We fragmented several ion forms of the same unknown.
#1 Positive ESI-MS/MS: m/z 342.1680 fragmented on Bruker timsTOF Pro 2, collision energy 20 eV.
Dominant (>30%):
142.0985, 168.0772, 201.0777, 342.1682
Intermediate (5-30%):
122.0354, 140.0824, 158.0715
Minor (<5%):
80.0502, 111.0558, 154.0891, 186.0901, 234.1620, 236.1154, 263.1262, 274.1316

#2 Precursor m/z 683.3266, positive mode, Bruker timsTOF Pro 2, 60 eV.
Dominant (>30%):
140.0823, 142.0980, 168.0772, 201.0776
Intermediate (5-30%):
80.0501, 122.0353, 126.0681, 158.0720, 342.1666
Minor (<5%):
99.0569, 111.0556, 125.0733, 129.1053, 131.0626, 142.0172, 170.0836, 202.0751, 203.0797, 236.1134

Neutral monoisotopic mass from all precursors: 341.1607 from 342.1680 as [M+H]+; 341.1597 from 683.3266 as [2M+H]+.
formula	C16H19N7O2
fragments	from the [M+H]+ precursor, 201.0777 C10H9N4O+, 168.0772 C7H10N3O2+, 142.0985 C6H12N3O+, 140.0824 C6H10N3O+, 122.0354 C5H4N3O+
smiles	O=C(Nc1ccn(Cc2ccncc2)n1)N1CCN2C(=O)NCC2C1
